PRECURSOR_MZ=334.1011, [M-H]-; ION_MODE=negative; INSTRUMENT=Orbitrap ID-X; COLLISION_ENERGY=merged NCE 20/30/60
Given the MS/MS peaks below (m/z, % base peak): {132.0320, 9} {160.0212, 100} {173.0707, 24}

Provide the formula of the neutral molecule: C19H17N3OS
State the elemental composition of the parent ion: C19H16N3OS-
How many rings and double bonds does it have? 13
Inferred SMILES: O=c1[nH]c2ccccc2n1CCCSc1cccc2cccnc12
